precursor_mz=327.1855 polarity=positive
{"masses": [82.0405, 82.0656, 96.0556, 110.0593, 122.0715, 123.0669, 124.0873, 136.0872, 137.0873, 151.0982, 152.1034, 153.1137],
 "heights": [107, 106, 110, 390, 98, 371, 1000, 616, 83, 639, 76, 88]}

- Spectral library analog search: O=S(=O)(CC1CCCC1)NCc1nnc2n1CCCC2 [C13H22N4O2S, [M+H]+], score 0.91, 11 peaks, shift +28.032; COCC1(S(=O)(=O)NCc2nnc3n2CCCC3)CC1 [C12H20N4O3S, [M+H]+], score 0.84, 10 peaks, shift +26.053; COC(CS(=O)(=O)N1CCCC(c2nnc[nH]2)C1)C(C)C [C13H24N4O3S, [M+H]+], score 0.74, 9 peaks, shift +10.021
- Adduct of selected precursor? [M+H]+
- Exact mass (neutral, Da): 326.1776
- Write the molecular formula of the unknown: C15H26N4O2S
- Calculated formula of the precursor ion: C15H27N4O2S+
- Interpreted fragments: 153.1137 C7H13N4+, 151.0982 C7H11N4+, 136.0872 C7H10N3+, 124.0873 C6H10N3+, 123.0669 C5H7N4+, 122.0715 C6H8N3+, 96.0556 C4H6N3+, 82.0405 C3H4N3+
- If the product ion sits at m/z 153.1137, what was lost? C8H14O2S
- What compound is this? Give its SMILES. O=S(=O)(CCC1CCCCC1)NCc1nnc2n1CCCC2
- Instrument: Bruker timsTOF Pro 2
- CE: 60 eV
- Collision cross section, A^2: 186.0
